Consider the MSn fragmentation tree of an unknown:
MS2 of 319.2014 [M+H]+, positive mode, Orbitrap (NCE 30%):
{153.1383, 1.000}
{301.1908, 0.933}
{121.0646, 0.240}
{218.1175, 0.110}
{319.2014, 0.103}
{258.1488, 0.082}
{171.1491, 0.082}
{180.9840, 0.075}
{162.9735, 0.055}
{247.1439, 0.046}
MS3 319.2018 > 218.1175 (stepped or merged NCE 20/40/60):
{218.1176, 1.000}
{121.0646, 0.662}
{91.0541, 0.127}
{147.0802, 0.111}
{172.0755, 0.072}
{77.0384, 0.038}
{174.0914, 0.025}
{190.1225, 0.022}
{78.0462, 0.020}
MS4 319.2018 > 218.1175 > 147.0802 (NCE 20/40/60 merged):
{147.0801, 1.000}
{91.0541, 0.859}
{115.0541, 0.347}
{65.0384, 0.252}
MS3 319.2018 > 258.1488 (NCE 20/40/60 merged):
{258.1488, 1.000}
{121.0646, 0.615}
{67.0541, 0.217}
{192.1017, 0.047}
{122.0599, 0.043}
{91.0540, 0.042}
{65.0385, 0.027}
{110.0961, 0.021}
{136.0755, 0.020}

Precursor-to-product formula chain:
C18H27N2O3+ -(C5H11NO)-> C13H16NO2+
C18H27N2O3+ -(C2H7NO)-> C16H20NO2+
formula	C18H26N2O3
smiles	COc1ccc(CC(=O)N2CCN(CC(O)C3CC3)CC2)cc1
